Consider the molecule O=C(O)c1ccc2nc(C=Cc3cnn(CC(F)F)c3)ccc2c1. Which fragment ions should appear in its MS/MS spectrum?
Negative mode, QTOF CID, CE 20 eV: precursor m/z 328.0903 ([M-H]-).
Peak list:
217.0779 (6)
220.0889 (20)
244.0886 (6)
264.0948 (4) (C16H11FN3-)
284.1009 (100) (C16H12F2N3-)
328.0918 (35) (C17H12F2N3O2-)
CCS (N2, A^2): 184.9
